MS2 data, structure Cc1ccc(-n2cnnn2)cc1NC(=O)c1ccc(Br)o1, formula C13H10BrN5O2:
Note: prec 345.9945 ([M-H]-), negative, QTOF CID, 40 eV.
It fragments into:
质荷比	相对强度	归属
78.9179	100	Br-
155.0489	2
156.0568	6
171.0426	5
172.0514	81
182.0730	5
195.0446	2
